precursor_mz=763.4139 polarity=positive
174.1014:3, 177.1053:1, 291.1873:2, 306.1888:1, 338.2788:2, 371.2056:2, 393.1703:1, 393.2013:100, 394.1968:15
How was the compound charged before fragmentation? [2M+Na]+
Which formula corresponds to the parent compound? C19H26N6O2
Best-matching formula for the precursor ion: C38H52N12NaO4+
So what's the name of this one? 3-cyclopropyl-3-[(1-methyl-1H-imidazol-2-yl)methyl]-1-{[6-(morpholin-4-yl)pyridin-3-yl]methyl}urea
Enter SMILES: Cn1ccnc1CN(C(=O)NCc1ccc(N2CCOCC2)nc1)C1CC1
Which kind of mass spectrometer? Bruker timsTOF Pro 2
Energy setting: 40 eV
CCS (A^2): 269.1
